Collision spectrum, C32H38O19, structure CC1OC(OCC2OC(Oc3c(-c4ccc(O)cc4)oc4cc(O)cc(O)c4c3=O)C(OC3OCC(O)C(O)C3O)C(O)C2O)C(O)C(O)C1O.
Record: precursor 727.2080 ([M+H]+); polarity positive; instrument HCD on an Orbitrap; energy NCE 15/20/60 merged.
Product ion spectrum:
#mz	Relative
287.0551	100
449.1079	13
85.0280	8
71.0487	5
129.0544	5
147.0650	3
